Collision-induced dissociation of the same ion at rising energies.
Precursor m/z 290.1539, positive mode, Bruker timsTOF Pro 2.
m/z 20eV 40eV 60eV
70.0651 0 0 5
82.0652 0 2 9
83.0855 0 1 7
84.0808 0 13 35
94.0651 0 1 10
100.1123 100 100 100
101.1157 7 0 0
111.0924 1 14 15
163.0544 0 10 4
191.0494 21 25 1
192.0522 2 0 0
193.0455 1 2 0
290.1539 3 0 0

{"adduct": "[M+H]+", "fragments": "191.0494 C6H11N2O3S+; 111.0924 C6H11N2+; 100.1123 C6H14N+; 84.0808 C5H10N+", "formula": "C12H23N3O3S", "smiles": "O=C1NCCCCC1NS(=O)(=O)N1CCCCCC1"}
